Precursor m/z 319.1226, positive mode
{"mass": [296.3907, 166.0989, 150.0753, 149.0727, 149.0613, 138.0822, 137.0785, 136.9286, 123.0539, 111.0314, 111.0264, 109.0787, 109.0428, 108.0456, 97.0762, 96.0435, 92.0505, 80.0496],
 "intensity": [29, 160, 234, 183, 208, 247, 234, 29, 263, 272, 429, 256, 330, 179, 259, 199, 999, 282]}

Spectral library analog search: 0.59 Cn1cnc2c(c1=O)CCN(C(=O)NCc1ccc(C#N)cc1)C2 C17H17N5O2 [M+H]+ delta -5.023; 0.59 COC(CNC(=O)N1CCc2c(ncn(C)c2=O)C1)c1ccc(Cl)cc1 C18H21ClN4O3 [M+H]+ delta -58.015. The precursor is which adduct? [M+H]+. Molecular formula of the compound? C15H18N4O2S. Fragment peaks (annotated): 123.0539 C6H7N2O+, 111.0264 C6H7S+, 97.0762 C5H9N2+. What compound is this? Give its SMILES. Cn1cnc2c(c1=O)CCN(C(=O)NCCc1ccsc1)C2. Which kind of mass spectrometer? Bruker timsTOF Pro 2. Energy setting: 60 eV. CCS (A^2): 173.9.
